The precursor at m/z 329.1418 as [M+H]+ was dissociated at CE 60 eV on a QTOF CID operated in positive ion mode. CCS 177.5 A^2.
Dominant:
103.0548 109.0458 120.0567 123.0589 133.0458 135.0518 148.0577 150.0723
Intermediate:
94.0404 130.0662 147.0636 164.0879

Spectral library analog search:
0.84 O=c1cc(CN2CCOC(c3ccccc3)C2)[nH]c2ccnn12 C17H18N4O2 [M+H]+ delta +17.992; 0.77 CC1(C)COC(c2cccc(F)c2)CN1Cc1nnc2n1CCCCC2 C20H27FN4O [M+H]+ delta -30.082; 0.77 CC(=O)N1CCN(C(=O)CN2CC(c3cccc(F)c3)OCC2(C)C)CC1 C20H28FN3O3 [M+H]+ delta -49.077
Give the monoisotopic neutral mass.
328.1336
From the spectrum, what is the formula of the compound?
C17H17FN4O2
Structure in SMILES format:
O=c1cc(CN2CCOC(c3ccccc3F)C2)[nH]c2ccnn12
Compound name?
5-{[2-(2-fluorophenyl)morpholin-4-yl]methyl}-4H,7H-pyrazolo[1,5-a]pyrimidin-7-one
